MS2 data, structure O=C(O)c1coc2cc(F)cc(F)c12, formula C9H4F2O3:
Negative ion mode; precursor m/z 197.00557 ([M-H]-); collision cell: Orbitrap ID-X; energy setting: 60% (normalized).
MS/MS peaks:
strong (>30%): 85.00803 113.00307 [C8HO-] 133.00935 [C8H2FO-]
medium (5-30%): 105.01434 [C7H2F-] 153.01558 [C8H3F2O-]
